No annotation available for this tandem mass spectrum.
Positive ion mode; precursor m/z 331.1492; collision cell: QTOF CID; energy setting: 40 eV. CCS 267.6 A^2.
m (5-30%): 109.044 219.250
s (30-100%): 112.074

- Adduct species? [M+NH4]+
- Molecular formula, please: C15H20FNO3S
- Putative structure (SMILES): Cc1cc(S(=O)(=O)N(CC2CCOC2)C2CC2)ccc1F
